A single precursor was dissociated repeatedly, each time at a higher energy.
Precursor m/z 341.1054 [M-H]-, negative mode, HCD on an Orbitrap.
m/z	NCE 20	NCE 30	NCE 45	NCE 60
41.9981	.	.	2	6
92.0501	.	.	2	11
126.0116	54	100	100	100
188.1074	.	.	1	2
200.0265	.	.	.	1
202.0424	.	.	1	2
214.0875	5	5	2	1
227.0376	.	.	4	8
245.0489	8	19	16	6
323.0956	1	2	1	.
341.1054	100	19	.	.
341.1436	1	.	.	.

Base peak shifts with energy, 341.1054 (C19H18ClN2O2-) first, then 126.0116 (C6H5ClN-) at the top of the ramp.
- Assign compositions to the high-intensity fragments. 245.0489 C13H10ClN2O-; 126.0116 C6H5ClN-; 92.0501 C6H6N-
- Molecular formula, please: C19H19ClN2O2
- Molecular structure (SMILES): O=C(Nc1ccc(Cl)cc1)c1ccccc1NC(=O)C1CCCC1
